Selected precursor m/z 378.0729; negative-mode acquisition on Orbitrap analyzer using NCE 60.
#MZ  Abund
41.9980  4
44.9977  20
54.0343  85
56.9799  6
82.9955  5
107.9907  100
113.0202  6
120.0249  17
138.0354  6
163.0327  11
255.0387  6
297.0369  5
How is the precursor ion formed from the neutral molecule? [M+HCOO]-. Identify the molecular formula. C16H13F2N3OS. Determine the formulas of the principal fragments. 120.0249 C7H3FN-, 113.0202 C6H3F2-, 41.9980 CNO-. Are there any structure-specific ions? 41.9980 = cyanate. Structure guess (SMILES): c1ccsc1-c1cc(C(=O)NCc2ccc(F)cc2F)n(C)n1.
